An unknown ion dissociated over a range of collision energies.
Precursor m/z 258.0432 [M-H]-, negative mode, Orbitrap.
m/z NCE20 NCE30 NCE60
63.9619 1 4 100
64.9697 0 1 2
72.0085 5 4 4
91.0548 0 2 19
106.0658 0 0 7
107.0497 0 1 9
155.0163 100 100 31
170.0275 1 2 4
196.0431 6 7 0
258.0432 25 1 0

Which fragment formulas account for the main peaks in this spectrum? 91.0548 C7H7-, 63.9619 O2S-
Formula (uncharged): C10H13NO5S
SMILES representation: Cc1cccc(S(=O)(=O)NC(CO)C(=O)O)c1
